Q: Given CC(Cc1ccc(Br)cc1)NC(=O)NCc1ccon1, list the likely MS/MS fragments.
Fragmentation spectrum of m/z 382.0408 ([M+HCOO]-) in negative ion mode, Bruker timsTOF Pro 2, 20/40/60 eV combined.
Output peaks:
LARGE, above 30% of base peak at m/z 336.0340, 140.0465, 68.0140.
MEDIUM, 5-30% at m/z 382.0446, 166.0603, 78.9192.
